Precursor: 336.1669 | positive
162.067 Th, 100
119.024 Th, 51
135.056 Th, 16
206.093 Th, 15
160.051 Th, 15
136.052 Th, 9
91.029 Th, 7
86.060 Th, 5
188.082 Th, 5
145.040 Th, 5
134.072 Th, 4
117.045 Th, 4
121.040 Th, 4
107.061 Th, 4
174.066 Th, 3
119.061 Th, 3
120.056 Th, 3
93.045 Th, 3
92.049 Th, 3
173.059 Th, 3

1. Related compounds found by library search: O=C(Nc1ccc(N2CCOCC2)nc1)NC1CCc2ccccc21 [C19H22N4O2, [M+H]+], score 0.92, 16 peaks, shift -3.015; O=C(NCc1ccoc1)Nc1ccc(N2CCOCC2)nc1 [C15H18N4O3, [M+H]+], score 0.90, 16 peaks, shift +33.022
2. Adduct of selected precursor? [M+H]+
3. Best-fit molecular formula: C15H21N5O4
4. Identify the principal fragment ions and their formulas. 206.093 C10H12N3O2+; 162.067 C8H8N3O+; 160.051 C8H6N3O+; 135.056 C7H7N2O+; 119.024 C6H3N2O+
5. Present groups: amide; urea; pyridine; morpholine
6. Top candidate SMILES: NC(=O)C1CN(C(=O)Nc2ccc(N3CCOCC3)nc2)CCO1
7. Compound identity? N4-[6-(morpholin-4-yl)pyridin-3-yl]morpholine-2,4-dicarboxamide
8. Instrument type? Bruker timsTOF Pro 2
9. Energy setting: 60 eV
10. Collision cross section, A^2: 181.5
